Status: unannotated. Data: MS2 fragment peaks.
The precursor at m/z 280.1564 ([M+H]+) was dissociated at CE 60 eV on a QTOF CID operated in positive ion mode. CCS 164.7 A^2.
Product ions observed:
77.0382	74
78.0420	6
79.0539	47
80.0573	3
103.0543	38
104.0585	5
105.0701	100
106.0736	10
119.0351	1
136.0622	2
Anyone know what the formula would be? C16H17N5
SMILES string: N(Cc1ccccc1C)c1ncnc2c1ncn2C1CC1
